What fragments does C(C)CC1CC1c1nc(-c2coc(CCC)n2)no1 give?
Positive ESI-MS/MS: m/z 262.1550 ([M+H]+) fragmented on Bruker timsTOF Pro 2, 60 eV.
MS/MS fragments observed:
Intense, above 30% of base peak: 77.039,91.055 | Moderate, 5-30%: 67.055 [C5H7+],79.055,81.070 [C6H9+],83.024 [C3H3N2O+],93.071,94.067 [C6H8N+],108.030,110.035 [C4H4N3O+],123.044 | Faint, below 5%: 134.074 [C7H8N3+]
Ion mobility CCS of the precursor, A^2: 170.1
